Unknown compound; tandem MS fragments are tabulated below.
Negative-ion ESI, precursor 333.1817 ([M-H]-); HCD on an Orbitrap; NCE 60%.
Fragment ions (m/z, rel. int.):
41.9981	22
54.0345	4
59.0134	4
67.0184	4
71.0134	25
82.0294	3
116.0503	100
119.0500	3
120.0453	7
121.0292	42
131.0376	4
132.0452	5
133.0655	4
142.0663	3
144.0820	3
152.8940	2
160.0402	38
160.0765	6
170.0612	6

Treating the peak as [M-H]- leaves a neutral of 333.1817 + 1.0073 = 334.1890 Da.
My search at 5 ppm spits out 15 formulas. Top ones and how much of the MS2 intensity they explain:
C18H26N2O4 -0.8 ppm, 99%
C12H27N6O3P +2.2 ppm, 43%
C11H23FN8O3 +3.8 ppm, 43%
Consensus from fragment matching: C18H26N2O4 (-0.8 ppm error, RDBE 7).
Explaining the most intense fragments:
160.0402 C9H6NO2-, loss of C9H19NO2
120.0453 C7H6NO-, loss of C11H19NO3
116.0503 C8H6N-, loss of C10H19NO4
71.0134 C3H3O2-, loss of C15H22N2O2
41.9981 CNO-, loss of C17H25NO3; cyanate
Bond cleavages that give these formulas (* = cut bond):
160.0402 *C(=O)C(*)NC(=O)c1ccccc1
120.0453 *NC(=O)c1ccccc1
71.0134 *CCC(=O)O
Compound: proglumide. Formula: C18H26N2O4. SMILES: c1ccc(C(=O)NC(CCC(=O)O)C(=O)N(CCC)CCC)cc1.
A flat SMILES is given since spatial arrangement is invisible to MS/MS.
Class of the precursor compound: Organic acids and derivatives > Carboxylic acids and derivatives > Amino acids, peptides, and analogues
